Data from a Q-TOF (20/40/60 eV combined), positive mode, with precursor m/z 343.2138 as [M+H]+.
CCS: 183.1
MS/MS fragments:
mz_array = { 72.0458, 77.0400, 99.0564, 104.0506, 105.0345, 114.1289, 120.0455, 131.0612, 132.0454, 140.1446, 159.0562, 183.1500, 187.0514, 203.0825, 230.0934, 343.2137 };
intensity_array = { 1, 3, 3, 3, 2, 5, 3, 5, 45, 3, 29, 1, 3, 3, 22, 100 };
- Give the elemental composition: C19H26N4O2
- SMILES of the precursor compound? CCC1CCCCN1CCNC(=O)Cn1ncc(=O)c2ccccc21
